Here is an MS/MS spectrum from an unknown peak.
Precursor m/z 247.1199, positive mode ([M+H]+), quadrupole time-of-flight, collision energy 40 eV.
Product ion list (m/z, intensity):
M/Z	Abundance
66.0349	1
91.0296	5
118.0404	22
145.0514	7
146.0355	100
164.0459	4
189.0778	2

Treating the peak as [M+H]+ leaves a neutral of 247.1199 - 1.0073 = 246.1126 Da.
Even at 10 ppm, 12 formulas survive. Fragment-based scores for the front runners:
C9H15FN4O3 -0.8 ppm, 73%
C10H19N2O3P -2.9 ppm, 97%
C11H19ClN2O2 -3.6 ppm, 97%
C12H14N4O2 +3.9 ppm, 100%
C7H15ClN8 +7.3 ppm, 76%
C12H14N4O2 (+3.9 ppm, RDBE 8) gives the best fit to the product ions.
Interpreting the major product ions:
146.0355 C7H4N3O+, loss of C5H11NO
145.0514 C7H5N4+, loss of C5H10O2
118.0404 C6H4N3+, loss of C6H11NO2
Matched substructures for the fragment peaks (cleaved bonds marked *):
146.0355 *C(=O)c1cn2cccnc2n1
118.0404 *c1cn2cccnc2n1
Identification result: (3S)-4-{imidazo[1,2-a]pyrimidine-2-carbonyl}-3-methylmorpholine (C12H14N4O2) with SMILES CC1COCCN1C(=O)c1cn2cccnc2n1.
